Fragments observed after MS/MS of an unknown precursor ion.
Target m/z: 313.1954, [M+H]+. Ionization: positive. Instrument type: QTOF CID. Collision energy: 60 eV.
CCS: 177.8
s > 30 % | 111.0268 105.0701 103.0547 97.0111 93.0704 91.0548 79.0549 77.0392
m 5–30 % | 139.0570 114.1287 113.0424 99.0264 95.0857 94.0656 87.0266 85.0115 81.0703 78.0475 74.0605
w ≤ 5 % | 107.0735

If [M+H]+ is correct, the neutral compound is 313.1954 - 1.0073 = 312.1881 Da.
Considering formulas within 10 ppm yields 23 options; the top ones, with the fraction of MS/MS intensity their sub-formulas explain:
C16H28N2O2S +3.1 ppm, 100%
C18H26F2O2 -6.3 ppm, 86%
C21H28S -9.8 ppm, 93%
The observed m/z 114.1287 matches C7H16N+, which is contained in C16H28N2O2S and absent from C21H28S.
Formula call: C16H28N2O2S | +3.1 ppm | RDBE 4
Working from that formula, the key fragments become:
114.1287 C7H16N+, loss of C9H13NO2S
111.0268 C6H7S+, loss of C10H22N2O2
105.0701 C8H9+, loss of C8H20N2O2S
97.0111 C5H5S+, loss of C11H24N2O2
93.0704 C7H9+, loss of C9H20N2O2S
91.0548 C7H7+, loss of C9H22N2O2S
85.0115 C4H5S+, loss of C12H24N2O2
79.0549 C6H7+, loss of C10H22N2O2S
77.0392 C6H5+, loss of C10H24N2O2S
Q: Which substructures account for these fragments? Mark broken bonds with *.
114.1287 *NCC1(CCC)CC1
97.0111 *CC1(*)CCSC1
85.0115 *C1(*)CCSC1
79.0549 *CCC1(C*)CC1
Best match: 1-{6-oxa-2-thiaspiro[4.5]decan-9-yl}-3-[(1-propylcyclopropyl)methyl]urea (C16H28N2O2S), SMILES C1CC1(CCC)CNC(=O)NC1CCOC2(CCSC2)C1
